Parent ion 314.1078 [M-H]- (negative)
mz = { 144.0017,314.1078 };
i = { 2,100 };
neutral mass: 315.1150
formula: C14H19ClFN3O2
smiles: CC(O)CN1CCN(C(=O)Nc2cc(F)cc(Cl)c2)CC1
instrument: Orbitrap ID-X
collision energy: 20% (normalized)
